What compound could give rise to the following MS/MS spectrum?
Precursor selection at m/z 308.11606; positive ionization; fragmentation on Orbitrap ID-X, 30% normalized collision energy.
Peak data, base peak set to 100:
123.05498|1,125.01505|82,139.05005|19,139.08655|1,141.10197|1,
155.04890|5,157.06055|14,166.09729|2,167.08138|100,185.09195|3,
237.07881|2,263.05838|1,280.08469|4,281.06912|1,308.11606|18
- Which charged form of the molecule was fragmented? [M+H]+
- Monoisotopic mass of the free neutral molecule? 307.1088
- Precursor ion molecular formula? C15H19ClN3O2+
- Note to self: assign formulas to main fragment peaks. 280.08469 C13H15ClN3O2+; 167.08138 C8H11N2O2+; 139.05005 C6H7N2O2+; 125.01505 C7H6Cl+
- What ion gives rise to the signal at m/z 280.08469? C13H15ClN3O2+
- Losses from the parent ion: C2H4 (ethylene) to 280.08469
- Telltale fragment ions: 125.01505 = chlorobenzyl
- Give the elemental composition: C15H18ClN3O2
- What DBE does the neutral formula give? 8
- Substructure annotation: amide; benzene ring; pyrazole; aryl chloride
- What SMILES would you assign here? CCOc1nn(CC)cc1C(=O)NCc1ccc(Cl)cc1
